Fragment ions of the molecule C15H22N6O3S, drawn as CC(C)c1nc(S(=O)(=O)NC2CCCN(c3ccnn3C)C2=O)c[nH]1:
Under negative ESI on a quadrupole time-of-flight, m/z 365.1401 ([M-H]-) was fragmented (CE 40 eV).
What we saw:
strong (>30%): 109.079
medium (5-30%): 173.038 [C6H9N2O2S-] 94.054 [C5H6N2-]
